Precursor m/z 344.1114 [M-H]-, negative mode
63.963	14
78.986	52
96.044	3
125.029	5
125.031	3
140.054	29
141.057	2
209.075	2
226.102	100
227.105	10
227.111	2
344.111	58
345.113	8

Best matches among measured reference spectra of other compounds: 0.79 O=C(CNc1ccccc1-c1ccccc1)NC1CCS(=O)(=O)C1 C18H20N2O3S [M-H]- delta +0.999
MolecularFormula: C14H23N3O3S2
Parent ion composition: C14H22N3O3S2-
Give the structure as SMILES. CC(NC(=O)NC1CCS(=O)(=O)C1)c1nc(C(C)(C)C)cs1
Instrument: Bruker timsTOF Pro 2
Collision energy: stepped 20/40/60 eV
CCS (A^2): 190.3
